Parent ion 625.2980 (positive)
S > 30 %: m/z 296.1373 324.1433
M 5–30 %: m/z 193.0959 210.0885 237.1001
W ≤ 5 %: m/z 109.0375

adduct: [2M+Na]+
formula: C15H19N5O2
fragments: 324.1433 C15H19N5NaO2+, 210.0885 C12H13NNaO+
smiles: O=C(NC1(c2nnn(CCO)n2)CCCC1)c1ccccc1
name: N-{1-[2-(2-hydroxyethyl)-2H-1,2,3,4-tetrazol-5-yl]cyclopentyl}benzamide
instrument: Bruker timsTOF Pro 2
collision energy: 40 eV
ccs: 244.2
